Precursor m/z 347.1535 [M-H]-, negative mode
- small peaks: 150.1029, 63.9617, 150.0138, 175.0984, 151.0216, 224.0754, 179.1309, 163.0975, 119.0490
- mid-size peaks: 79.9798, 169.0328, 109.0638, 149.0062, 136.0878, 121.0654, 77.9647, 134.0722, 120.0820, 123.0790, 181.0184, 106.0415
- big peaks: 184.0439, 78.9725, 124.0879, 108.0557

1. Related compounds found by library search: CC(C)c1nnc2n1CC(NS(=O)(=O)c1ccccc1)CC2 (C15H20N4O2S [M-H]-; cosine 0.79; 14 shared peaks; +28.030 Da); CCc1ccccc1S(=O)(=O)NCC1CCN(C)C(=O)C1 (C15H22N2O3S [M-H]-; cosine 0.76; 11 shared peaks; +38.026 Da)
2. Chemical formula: C17H24N4O2S
3. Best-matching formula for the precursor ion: C17H23N4O2S-
4. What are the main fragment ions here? 184.0439 C8H10NO2S-; 124.0879 C6H10N3-; 108.0557 C5H6N3-; 79.9798 H2NO2S-; 78.9725 HNO2S-
5. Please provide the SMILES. CCc1ccccc1S(=O)(=O)NC1CCc2nc(C(C)C)nn2C1
6. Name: 2-ethyl-N-[2-(propan-2-yl)-5H,6H,7H,8H-[1,2,4]triazolo[1,5-a]pyridin-6-yl]benzene-1-sulfonamide
7. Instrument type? Bruker timsTOF Pro 2
8. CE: 60 eV
9. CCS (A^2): 187.3
